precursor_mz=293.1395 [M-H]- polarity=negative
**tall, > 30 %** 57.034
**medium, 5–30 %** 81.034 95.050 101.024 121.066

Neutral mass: 294.1467. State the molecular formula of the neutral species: C16H22O5. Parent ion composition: C16H21O5-. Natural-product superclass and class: Fatty acids; Eicosanoids; Prostaglandins. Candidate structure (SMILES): CC(=O)CCCC=CC1CC(=O)CC1C(O)C=CC(=O)O. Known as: (E)-4-hydroxy-4-[4-oxo-2-[(E)-6-oxohept-1-enyl]cyclopentyl]but-2-enoic acid. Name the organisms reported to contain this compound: Mallotus nudiflorus, Cylindrocarpon obtusisporum. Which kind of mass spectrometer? Orbitrap ID-X. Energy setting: NCE 60%.
